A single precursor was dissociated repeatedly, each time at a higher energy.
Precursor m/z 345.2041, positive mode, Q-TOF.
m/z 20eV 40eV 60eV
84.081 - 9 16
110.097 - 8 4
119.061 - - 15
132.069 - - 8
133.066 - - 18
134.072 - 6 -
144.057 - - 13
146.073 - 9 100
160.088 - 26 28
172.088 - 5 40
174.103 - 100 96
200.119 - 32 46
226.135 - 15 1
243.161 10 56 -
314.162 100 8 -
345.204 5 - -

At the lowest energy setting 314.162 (C16H20N5O2+) is the base peak; at the highest, 146.073 (C8H8N3+) is.
adduct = [M+H]+
fragments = 314.162 C16H20N5O2+; 243.161 C14H19N4+; 226.135 C14H16N3+; 200.119 C12H14N3+; 174.103 C10H12N3+; 172.088 C10H10N3+; 160.088 C9H10N3+; 146.073 C8H8N3+
formula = C17H24N6O2
smiles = CNC(=O)NC(=O)C(C)N1CCCN(c2nc3ccccc3[nH]2)CC1
